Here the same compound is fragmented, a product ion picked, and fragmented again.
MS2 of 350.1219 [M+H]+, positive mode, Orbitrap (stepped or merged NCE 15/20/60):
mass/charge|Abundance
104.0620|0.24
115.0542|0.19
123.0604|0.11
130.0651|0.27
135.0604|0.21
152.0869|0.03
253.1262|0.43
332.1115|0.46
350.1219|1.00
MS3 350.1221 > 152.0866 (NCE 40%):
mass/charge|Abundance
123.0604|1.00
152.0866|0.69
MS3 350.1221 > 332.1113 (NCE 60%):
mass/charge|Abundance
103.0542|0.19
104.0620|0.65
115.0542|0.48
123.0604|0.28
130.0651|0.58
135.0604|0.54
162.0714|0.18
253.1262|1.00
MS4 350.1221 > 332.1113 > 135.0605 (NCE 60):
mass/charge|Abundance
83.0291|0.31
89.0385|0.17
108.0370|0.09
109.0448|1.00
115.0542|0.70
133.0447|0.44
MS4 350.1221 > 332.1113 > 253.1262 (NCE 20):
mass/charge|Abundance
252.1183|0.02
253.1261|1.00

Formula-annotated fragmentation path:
C18H21FNO3S+ -(C9H10O3S)-> C9H11FN+
C18H21FNO3S+ -(H2O)-> C18H19FNO2S+ -(C9H11NO2S)-> C9H8F+
C18H21FNO3S+ -(H2O)-> C18H19FNO2S+ -(CH3O2S)-> C17H16FN+
FORMULA: C18H20FNO3S
SMILES: CS(=O)(=O)c1ccc(C(O)CN2CCc3ccc(F)cc3C2)cc1
